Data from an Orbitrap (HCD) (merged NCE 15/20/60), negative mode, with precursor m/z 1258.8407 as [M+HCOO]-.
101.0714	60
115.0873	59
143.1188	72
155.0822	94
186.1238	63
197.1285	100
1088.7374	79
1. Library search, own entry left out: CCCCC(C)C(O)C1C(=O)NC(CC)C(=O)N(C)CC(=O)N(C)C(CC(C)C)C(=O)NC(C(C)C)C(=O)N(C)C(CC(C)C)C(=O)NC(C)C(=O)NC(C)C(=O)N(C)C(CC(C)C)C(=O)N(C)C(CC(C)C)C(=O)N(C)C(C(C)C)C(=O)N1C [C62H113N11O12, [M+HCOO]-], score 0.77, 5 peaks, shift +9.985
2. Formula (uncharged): C63H111N11O12
3. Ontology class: Peptidomimetics / Peptoid-peptide hybrids
4. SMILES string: O=C1NC(C)C(=O)N(C)C(CC(C)C)C(=O)N(C)C(CC(C)C)C(=O)N(C)C(C(C)C)C(=O)N(C)C(C(O)C(C)CC=CC=C)C(=O)NC(CC)C(=O)N(C)CC(=O)N(C)C(CC(C)C)C(=O)NC(C(C)C)C(=O)N(C)C(CC(C)C)C(=O)NC1C
5. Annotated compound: Voclosporin
